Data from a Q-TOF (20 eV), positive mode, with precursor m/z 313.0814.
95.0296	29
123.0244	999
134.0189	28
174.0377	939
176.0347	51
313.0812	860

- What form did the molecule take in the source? [M+H]+
- Molecule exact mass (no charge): 312.0733
- Possible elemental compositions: C17H13FN2OS (+2.8 ppm), C7H14F2N8S2 (-3.1 ppm), C10H18Cl2N4O3 (-4.7 ppm), C14H11F3N2O3 (+6.2 ppm), C12H22ClO3PS (+8.2 ppm); 71 CHNOPSFCl formulas within 10 ppm
- Formula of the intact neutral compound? C17H13FN2OS
- Formula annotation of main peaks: 174.0377 C10H8NS+, 123.0244 C7H4FO+
- Note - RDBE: 12
- Annotated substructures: amide, benzene ring, thiazole, aryl fluoride
- Compound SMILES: O=C(NCc1nc(-c2ccccc2)cs1)c1ccc(F)cc1
